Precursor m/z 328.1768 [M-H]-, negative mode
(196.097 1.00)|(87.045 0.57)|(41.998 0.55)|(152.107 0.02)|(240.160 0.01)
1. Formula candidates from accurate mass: C12H23F4N5O (+0.6 ppm), C16H27NO6 (+0.7 ppm), C9H25ClFN9O (-4.2 ppm); 15 CHNOPSFCl formulas within 5 ppm
2. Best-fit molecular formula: C16H27NO6
3. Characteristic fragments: 41.998 = cyanate
4. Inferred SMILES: CC(OC(=O)NCC1(CC(=O)O)CCCCC1)OC(=O)C(C)C
5. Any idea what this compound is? Gabapentin enacarbil
6. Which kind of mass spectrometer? Orbitrap ID-X
7. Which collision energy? NCE 20
